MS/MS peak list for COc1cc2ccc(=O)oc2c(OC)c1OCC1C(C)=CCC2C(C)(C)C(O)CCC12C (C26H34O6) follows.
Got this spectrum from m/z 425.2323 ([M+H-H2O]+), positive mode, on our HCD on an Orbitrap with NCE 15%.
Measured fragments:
{"Mz": [223.0605, 203.1797, 209.0447, 95.0854, 175.1486, 109.1011, 133.1013, 147.1168], "rel_int": [999, 700, 181, 146, 138, 135, 104, 79], "ann": ["C11H11O5+", "C15H23+", "C10H9O5+", "C7H11+", "C13H19+", "C8H13+", "C10H13+", "C11H15+"]}
